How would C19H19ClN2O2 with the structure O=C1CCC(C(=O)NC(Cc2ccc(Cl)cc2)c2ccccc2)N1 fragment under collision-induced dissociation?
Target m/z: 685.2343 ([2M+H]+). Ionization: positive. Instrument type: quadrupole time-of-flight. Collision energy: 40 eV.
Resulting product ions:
# m/z	height
215.0630	100
129.0664	59
84.0454	16
343.1212	15
264.1392	8
179.0854	6
CCS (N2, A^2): 249.1
